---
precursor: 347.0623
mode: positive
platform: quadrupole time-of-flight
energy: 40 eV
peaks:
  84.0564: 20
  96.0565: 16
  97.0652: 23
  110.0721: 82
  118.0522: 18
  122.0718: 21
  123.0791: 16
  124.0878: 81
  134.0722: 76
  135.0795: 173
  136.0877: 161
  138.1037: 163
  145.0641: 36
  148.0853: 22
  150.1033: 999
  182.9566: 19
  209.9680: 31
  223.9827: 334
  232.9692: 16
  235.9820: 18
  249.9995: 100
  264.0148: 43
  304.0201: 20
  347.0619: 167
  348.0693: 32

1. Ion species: [M+H]+
2. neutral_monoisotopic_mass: 346.0542
3. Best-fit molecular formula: C14H15BrN6
4. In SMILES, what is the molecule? Cn1cnnc1C1CCCN(c2ncc(Br)cc2C#N)C1
